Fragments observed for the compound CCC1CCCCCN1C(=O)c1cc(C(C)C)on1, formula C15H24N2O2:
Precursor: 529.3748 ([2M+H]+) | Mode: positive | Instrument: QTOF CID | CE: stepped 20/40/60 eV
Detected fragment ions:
69.071 → 0.023 | 112.077 → 0.031 | 122.060 → 0.022 | 138.056 → 0.160 | 139.088 → 0.020 | 155.083 → 0.165 | 167.084 → 0.191 | 265.191 → 1.000
